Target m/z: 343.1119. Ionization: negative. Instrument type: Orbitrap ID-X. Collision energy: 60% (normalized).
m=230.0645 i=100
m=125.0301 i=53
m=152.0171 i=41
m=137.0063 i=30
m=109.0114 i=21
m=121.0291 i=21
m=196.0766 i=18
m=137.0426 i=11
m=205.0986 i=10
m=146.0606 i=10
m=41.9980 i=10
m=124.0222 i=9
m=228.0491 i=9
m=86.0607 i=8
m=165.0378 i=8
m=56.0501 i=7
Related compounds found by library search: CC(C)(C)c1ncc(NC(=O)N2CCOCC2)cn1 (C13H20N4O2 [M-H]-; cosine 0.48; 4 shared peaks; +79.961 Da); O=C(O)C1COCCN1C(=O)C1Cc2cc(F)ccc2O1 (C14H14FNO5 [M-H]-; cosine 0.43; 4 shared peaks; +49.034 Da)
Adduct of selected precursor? [M-H]-
Elemental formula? C18H20N2O3S
What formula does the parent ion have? C18H19N2O3S-
Give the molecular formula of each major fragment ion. 230.0645 C13H12NOS-; 152.0171 C7H6NOS-; 125.0301 C6H7NS-
State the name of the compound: N-[4,5-dimethyl-3-(4-morpholinylcarbonyl)-2-thienyl]benzamide
Connectivity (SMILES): Cc1sc(NC(=O)c2ccccc2)c(C(=O)N2CCOCC2)c1C
